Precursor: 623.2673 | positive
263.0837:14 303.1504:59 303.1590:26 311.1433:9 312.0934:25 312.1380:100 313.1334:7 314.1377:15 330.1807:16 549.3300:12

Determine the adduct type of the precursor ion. [2M+H]+. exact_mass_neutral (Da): 311.1304. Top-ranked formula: C14H21N3O3S. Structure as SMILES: N(C)S(=O)(=O)CC(=O)N1CC(CN)C(c2ccccc2)C1. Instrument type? Bruker timsTOF Pro 2. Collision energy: 20 eV. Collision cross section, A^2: 236.6.
